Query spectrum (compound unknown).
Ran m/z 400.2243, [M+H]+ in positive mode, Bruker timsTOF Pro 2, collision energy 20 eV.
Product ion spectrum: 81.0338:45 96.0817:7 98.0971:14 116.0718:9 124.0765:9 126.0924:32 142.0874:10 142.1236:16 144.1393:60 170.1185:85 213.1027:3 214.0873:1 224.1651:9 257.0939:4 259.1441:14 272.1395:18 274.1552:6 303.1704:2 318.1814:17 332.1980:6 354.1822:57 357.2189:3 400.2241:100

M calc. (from [M+H]+): 400.2243 - 1.0073 = 399.2170 Da
Entry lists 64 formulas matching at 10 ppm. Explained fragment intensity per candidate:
C22H29N3O4 +3.0 ppm, 100%
C17H30ClN7O2 +5.2 ppm, 99%
C16H30N7O3P +5.6 ppm, 99%
Top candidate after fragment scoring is C22H29N3O4 at +3.0 ppm with RDBE 10.
Going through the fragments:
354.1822 C20H24N3O3+, loss of ethanol (C2H6O)
318.1814 C17H24N3O3+, loss of C5H6O
272.1395 C15H18N3O2+, loss of C7H12O2
170.1185 C9H16NO2+, loss of C13H14N2O2
144.1393 C8H18NO+, loss of C14H12N2O3
126.0924 C7H12NO+, loss of C15H18N2O3
81.0338 C5H5O+, loss of C17H25N3O3
Compound: CCOCC1CCCN(C(=O)NCc2cccc(C(=O)NCc3ccco3)c2)C1; Formula: C22H29N3O4
